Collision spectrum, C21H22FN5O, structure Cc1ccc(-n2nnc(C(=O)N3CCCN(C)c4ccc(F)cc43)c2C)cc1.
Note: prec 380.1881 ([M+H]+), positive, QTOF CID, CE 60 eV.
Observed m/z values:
less abundant, 5-30%: m/z 115.055 / 174.093 [C11H12NO+] / 189.083 [C11H10FN2+] / 260.119 / 261.118 [C13H14FN4O+] / 274.099 [C17H12N3O+]
abundant, 30-100%: m/z 91.055 / 132.082 / 143.074 / 144.081 / 151.068 [C8H8FN2+] / 288.118
